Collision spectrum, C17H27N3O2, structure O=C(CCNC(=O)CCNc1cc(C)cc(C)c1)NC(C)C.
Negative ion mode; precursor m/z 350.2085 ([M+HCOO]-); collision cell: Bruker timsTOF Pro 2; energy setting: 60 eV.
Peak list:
# ≤ 5 %
70.029, 129.101
# 5–30 %
112.076
# > 30 %
100.076, 120.081
